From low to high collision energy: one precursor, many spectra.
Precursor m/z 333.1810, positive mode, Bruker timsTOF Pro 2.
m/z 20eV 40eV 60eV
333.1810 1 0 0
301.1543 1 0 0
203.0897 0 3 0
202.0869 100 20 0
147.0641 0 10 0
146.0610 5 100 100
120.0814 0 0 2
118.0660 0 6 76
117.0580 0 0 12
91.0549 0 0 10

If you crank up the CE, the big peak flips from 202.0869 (C12H12NO2+) to 146.0610 (C9H8NO+).
Which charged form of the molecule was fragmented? [M+H]+
Interpreted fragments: 202.0869 C12H12NO2+, 146.0610 C9H8NO+, 118.0660 C8H8N+, 117.0580 C8H7N+, 91.0549 C7H7+
Write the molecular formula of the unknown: C18H24N2O4
Inferred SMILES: CCC(=O)N1CCc2cc(C(=O)NC(C)(C)CC(=O)OC)ccc21
